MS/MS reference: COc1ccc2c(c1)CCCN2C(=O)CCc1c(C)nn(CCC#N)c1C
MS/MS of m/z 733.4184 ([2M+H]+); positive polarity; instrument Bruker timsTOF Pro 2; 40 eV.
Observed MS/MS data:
162.1017 (2); 164.1067 (5); 204.1149 (8); 367.2138 (100)
